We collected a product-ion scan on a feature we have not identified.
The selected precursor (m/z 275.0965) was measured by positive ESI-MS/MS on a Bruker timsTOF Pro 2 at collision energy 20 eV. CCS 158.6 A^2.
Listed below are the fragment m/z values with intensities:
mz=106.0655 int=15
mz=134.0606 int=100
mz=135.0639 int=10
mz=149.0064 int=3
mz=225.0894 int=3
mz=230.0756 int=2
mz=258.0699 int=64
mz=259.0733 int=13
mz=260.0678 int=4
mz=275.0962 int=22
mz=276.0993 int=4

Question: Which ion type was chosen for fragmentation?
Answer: [M+H]+
Question: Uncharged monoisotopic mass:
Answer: 274.0888
Question: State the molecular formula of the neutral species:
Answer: C13H14N4OS
Question: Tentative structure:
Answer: NC(=O)c1ccc(CSc2nnc(C3CC3)[nH]2)cc1
